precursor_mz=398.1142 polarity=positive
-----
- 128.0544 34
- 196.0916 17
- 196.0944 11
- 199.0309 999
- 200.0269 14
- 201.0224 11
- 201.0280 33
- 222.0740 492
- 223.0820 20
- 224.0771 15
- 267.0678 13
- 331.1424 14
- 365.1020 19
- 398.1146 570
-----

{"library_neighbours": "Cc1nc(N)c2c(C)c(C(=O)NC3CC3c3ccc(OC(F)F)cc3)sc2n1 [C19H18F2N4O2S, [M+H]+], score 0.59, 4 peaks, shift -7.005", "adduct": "[M+Na]+", "neutral_mass": "375.1253", "formula": "C18H21N3O4S", "smiles": "COC(=O)CC1(NC(=O)Nc2ncc(-c3ccccc3)s2)CCOCC1", "name": "methyl 2-(4-{[(5-phenyl-1,3-thiazol-2-yl)carbamoyl]amino}oxan-4-yl)acetate", "instrument": "Bruker timsTOF Pro 2", "collision_energy": "stepped 20/40/60 eV", "ccs": "193.9"}
